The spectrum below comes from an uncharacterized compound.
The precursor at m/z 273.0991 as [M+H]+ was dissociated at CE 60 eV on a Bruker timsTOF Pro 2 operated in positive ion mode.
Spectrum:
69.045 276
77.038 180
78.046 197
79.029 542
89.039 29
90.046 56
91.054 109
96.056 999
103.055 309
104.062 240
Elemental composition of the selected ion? C13H13N4O3+
Exercise: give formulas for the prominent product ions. 104.062 C8H8+, 103.055 C8H7+, 96.056 C4H6N3+, 91.054 C7H7+, 90.046 C7H6+, 79.029 C4H3N2+, 78.046 C6H6+, 77.038 C6H5+
m/z 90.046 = C7H6+
Neutral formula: C13H12N4O3
Library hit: 3-(3-nitrophenyl)-N-(pyrazin-2-yl)propanamide
Structure, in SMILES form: C(CC(=O)Nc1cnccn1)c1cccc([N+](=O)[O-])c1
